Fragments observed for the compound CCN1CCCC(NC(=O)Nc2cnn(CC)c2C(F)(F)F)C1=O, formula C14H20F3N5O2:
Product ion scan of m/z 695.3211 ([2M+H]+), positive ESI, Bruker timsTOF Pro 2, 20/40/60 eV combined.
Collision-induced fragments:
        m/z  intensidad  asignación
     98.097           4     C6H12N+
    143.118          60   C7H15N2O+
    169.097          36  C8H13N2O2+
    348.164         100 C14H21F3N5O2+
